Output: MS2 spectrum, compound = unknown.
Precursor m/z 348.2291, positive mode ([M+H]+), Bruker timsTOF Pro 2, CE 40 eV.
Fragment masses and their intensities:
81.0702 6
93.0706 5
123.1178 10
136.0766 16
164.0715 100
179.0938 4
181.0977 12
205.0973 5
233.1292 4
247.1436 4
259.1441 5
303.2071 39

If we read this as [M+H]+, the neutral should be 348.2291 - 1.0073 = 347.2218 Da.
Even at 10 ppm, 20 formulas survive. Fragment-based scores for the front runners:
C12H29N9OS +0.7 ppm, 94%
C19H29N3O3 +2.7 ppm, 100%
C14H30ClN7O +5.1 ppm, 91%
Chosen: C19H29N3O3. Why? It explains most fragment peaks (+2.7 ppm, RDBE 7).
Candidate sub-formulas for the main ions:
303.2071 C18H27N2O2+, loss of formamide (or NH3 + CO) (CH3NO)
259.1441 C15H19N2O2+, loss of C4H11NO
205.0973 C11H13N2O2+, loss of C8H17NO
181.0977 C9H13N2O2+, loss of C10H17NO
164.0715 C9H10NO2+, loss of C10H20N2O
136.0766 C8H10NO+, loss of C11H20N2O2
123.1178 C9H15+, loss of C10H15N3O3
93.0706 C7H9+, loss of C12H21N3O3
81.0702 C6H9+, loss of C13H21N3O3
ID: CC(C)c1cc(C(=O)N2CCCC(CC(C)(C)C(N)=O)C2)cc(O)n1  FORMULA: C19H29N3O3
